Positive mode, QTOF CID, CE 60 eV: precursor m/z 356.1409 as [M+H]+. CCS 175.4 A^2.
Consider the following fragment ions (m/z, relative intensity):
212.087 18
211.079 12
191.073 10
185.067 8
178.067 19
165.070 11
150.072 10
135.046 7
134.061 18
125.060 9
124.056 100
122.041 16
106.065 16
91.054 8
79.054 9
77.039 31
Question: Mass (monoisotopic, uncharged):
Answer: 355.1332
Question: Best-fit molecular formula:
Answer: C19H18FN3O3
Question: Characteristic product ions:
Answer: 91.054 = benzyl/tropylium; 77.039 = phenyl
Question: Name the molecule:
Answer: N-[(3-carbamoylphenyl)methyl]-1-(2-fluorophenyl)-5-oxopyrrolidine-3-carboxamide
Question: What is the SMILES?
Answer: NC(=O)c1cccc(CNC(=O)C2CC(=O)N(c3ccccc3F)C2)c1
